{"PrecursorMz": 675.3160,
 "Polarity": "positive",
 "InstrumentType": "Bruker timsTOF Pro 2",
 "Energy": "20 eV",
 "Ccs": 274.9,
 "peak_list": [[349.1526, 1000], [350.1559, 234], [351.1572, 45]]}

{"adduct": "[2M+Na]+", "formula": "C19H22N2O3", "fragments": "349.1526 C19H22N2NaO3+"}
